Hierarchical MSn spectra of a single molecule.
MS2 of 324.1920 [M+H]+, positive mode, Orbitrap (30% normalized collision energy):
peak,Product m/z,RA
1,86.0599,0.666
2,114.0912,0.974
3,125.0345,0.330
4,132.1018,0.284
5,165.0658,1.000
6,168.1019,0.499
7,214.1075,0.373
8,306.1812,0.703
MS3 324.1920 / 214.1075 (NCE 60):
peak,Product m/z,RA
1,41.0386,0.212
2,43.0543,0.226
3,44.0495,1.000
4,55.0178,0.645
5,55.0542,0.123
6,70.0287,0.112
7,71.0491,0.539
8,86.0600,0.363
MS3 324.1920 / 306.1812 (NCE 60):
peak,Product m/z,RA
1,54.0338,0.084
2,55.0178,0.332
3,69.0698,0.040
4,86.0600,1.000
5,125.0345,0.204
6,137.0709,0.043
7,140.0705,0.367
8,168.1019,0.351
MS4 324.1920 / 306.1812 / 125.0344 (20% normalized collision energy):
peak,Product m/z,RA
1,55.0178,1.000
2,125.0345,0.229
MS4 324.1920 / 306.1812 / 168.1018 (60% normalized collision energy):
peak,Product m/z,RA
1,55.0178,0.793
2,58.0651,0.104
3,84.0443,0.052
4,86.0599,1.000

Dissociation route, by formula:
C16H26N3O4+, minus H2O gives C16H24N3O3+, minus C11H19NO gives C5H5N2O2+
C16H26N3O4+, minus H2O gives C16H24N3O3+, minus C7H10N2O gives C9H14NO2+
Elemental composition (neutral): C16H25N3O4. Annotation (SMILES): C1COCC(CCO)N1C(=O)CCc1nc(C2CCCC2)no1.
